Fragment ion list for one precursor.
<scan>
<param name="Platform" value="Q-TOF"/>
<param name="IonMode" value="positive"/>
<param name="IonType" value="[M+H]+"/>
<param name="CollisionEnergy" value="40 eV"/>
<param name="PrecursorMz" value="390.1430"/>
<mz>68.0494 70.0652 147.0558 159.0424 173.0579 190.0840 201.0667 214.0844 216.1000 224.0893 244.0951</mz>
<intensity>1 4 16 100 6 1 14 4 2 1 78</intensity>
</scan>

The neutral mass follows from [M+H]+ as 390.1430 - 1.0073 = 389.1357 Da.
Q: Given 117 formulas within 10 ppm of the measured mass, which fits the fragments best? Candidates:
C13H18F3N9S -0.2 ppm, 100%
C20H18F3N3O2 +1.6 ppm, 100%
C18H15N9O2 +2.2 ppm, 100%
Coverage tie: C20H18F3N3O2 and C18H15N9O2. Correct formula C20H18F3N3O2, mass error +1.6 ppm, RDBE 12.
Fragments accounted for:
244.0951 C12H13F3NO+, loss of C8H6N2O
214.0844 C11H11F3N+, loss of C9H8N2O2
201.0667 C11H9N2O2+, loss of C9H10F3N
173.0579 C9H8F3+, loss of C11H11N3O2
159.0424 C8H6F3+, loss of C12H13N3O2
147.0558 C8H7N2O+, loss of C12H12F3NO
70.0652 C4H8N+, loss of C16H11F3N2O2
Bond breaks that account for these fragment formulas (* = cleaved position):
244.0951 *CCC(=O)N(C)Cc1ccc(C(F)(F)F)cc1
201.0667 *C(=O)CCn1cnc2ccccc2c1=O
159.0424 *Cc1ccc(C(F)(F)F)cc1
147.0558 *n1cnc2ccccc2c1=O
Verdict: CN(Cc1ccc(C(F)(F)F)cc1)C(=O)CCn1cnc2ccccc2c1=O (formula C20H18F3N3O2).
